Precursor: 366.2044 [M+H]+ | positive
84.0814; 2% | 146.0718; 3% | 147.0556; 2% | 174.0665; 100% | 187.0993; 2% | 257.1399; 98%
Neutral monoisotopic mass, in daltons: 365.1964
Possible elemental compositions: C19H23N7O (+2.0 ppm), C11H27F4N7S (-3.7 ppm), C24H25F2N (+4.4 ppm); 41 CHNOPSFCl formulas within 10 ppm
Proposed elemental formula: C19H23N7O
What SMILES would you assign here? Cc1cc2ncc(C(=O)N3CCCC3Cn3cc(C4CC4)nn3)c(C)n2n1
Which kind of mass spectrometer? Bruker timsTOF Pro 2
Collision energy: 40 eV
Collision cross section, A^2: 192.4
